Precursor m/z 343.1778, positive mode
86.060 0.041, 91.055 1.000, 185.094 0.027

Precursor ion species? [M+H]+. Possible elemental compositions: C13H25F3N4OS (+1.2 ppm), C11H28ClN6O2P (+1.6 ppm), C18H22N4O3 (+3.9 ppm), C12H27FN4O4S (-9.3 ppm); 46 CHNOPSFCl formulas within 10 ppm. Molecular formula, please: C18H22N4O3. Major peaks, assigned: 91.055 C7H7+; 86.060 C4H8NO+. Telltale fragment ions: 91.055 = benzyl/tropylium. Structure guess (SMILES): CC(Cn1cccn1)NC(=O)C1COCC(=O)N1Cc1ccccc1. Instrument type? Bruker timsTOF Pro 2. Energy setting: 40 eV. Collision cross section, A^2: 176.3.
